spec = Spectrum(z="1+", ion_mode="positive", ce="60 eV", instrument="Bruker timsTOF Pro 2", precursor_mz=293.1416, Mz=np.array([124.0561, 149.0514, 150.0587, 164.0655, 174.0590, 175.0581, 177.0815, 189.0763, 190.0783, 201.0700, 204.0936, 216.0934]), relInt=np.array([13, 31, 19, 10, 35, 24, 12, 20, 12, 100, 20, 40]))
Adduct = [M+H]+
Neutral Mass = 292.1336
Formula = C14H17FN4O2
Rdbe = 8
Smiles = COC1CC(C(N)=O)N(c2nc3c(F)cccc3n2C)C1
